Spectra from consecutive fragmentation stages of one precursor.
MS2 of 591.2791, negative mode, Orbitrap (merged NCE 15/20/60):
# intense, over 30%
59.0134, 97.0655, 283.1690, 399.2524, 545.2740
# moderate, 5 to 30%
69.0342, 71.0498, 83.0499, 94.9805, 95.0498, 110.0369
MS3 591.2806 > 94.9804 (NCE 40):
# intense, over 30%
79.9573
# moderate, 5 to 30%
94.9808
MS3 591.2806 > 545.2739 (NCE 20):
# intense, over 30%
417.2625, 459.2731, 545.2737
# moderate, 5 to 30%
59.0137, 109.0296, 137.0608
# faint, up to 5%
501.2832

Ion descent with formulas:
C31H43O11- -(CH2O2)-> C30H41O9-
Q: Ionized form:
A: [M+HCOO]-
Q: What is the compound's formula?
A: C30H42O9
Q: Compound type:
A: Lipids and lipid-like molecules > Prenol lipids > Triterpenoids
Q: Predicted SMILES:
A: CC(=O)OC1CC(OC(C)=O)C2(C)C(CC(O)C3(C)C2CCC2(C)C(C4=CC(=O)OC4O)CC4OC423)C1(C)C
